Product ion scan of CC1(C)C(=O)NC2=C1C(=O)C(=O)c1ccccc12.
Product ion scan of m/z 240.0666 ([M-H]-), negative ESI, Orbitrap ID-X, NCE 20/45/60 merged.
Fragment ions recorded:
41.9981/22
196.0397/87
224.0346/450
225.0424/539
240.0657/1000
